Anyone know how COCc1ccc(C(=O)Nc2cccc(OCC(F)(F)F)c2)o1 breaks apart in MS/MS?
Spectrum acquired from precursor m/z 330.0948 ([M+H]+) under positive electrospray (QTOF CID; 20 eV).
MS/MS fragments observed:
330.0954(0.955)
298.0690(0.721)
280.0591(0.173)
270.0740(1.000)
243.0638(0.021)
139.0396(0.066)
